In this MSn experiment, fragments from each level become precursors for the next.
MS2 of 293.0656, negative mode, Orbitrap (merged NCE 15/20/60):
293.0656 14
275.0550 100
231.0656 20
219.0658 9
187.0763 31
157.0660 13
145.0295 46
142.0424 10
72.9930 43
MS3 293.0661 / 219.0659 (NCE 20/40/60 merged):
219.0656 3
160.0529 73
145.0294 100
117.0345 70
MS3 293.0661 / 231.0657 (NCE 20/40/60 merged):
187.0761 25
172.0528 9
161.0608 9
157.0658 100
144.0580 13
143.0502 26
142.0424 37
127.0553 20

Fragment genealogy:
C14H13O7-, minus C2H2O3 gives C12H11O4-
C14H13O7-, minus CH2O3 gives C13H11O4-
ADDUCT: [M-H]-
FORMULA: C14H14O7
SMILES: COc1cc(OC)c2c(=O)oc(CC(O)C(=O)O)cc2c1
